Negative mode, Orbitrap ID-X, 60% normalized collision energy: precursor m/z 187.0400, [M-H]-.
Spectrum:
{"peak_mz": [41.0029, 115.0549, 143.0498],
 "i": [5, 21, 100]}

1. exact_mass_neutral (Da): 188.0473
2. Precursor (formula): C11H7O3-
3. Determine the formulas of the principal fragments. 143.0498 C10H7O-; 115.0549 C9H7-
4. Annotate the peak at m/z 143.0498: C10H7O-
5. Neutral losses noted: CO2 (carbon dioxide) to 143.0498
6. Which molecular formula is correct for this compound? C11H8O3
7. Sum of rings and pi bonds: 8
8. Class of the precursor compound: Benzenoids > Naphthalenes > Naphthalenecarboxylic acids and derivatives
9. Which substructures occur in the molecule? carboxylic acid; phenol; benzene ring
10. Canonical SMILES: O=C(O)c1ccc2ccccc2c1O
11. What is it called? 1-Hydroxy-2-naphthoic acid
